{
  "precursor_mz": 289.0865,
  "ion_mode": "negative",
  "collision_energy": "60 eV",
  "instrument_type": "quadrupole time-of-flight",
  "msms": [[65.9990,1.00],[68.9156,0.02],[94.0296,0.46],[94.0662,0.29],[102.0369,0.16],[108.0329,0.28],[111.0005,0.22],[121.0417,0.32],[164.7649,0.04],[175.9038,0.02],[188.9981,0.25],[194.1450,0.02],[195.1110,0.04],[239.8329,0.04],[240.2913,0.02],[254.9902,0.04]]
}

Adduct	[M-H]-
Formula	C14H15ClN4O
Smiles	Cc1n[nH]nc1C(=O)N(Cc1ccc(Cl)cc1)C1CC1
